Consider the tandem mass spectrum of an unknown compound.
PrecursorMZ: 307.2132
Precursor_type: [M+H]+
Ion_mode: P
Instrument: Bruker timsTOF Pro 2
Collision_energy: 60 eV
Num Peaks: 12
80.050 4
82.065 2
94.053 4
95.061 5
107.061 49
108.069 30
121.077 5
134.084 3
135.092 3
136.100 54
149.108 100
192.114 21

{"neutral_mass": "306.2056", "fragments": "192.114 C10H14N3O+, 149.108 C9H13N2+, 136.100 C8H12N2+, 108.069 C6H8N2+, 107.061 C6H7N2+", "formula": "C16H26N4O2", "rdbe": "6", "groups": "methoxy, urea, imidazole", "smiles": "COC1(CNC(=O)NCCc2cn3c(n2)CCCC3)CCC1", "name": "1-(2-{5H,6H,7H,8H-imidazo[1,2-a]pyridin-2-yl}ethyl)-3-[(1-methoxycyclobutyl)methyl]urea"}
